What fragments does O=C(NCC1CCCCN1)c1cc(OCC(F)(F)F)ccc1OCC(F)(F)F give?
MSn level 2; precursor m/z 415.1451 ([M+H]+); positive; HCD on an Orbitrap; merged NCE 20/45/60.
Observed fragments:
|Ion m/z|RelativeIntensity|label|
|:---|:---|:---|
|44.0494|0.15|C2H6N+|
|56.0494|0.08|C3H6N+|
|79.0540|0.23|C6H7+|
|81.0697|0.59|C6H9+|
|82.0650|0.16|C5H8N+|
|84.0806|0.12|C5H10N+|
|98.0963|1.00|C6H12N+|
|153.0182|0.07||
|209.0221|0.19||
|232.0967|0.32|C13H14NO3+|
|236.0291|0.22||
|237.0170|0.17||
|253.0281|0.11|C10H6F5O2+|
|301.0292|0.71|C11H7F6O3+|
|398.1182|0.24|C17H18F6NO3+|
|415.1449|0.81|C17H21F6N2O3+|
